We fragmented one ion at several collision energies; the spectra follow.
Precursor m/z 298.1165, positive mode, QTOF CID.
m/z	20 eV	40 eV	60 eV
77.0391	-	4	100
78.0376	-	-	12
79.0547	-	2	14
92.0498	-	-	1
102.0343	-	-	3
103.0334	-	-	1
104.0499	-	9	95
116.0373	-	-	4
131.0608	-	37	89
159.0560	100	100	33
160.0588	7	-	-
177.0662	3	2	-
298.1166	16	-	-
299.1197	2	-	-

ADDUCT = [M+H]+
FRAGMENTS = 159.0560 C9H7N2O+; 131.0608 C8H7N2+
FORMULA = C14H14F3N3O
SMILES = n12ccc(C)cc1nc(C(=O)N(CC(F)(F)F)C1CC1)c2
